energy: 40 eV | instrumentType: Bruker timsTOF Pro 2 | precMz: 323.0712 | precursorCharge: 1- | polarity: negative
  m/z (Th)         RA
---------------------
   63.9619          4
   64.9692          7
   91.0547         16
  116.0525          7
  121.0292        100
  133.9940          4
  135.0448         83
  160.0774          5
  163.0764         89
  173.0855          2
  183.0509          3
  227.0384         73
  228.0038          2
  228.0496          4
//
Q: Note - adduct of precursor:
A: [M-H]-
Q: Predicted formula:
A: C14H16N2O5S
Q: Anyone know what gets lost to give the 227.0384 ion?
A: C4H4N2O
Q: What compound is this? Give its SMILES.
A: Cc1oncc1NS(=O)(=O)c1cc(C(=O)O)ccc1C(C)C
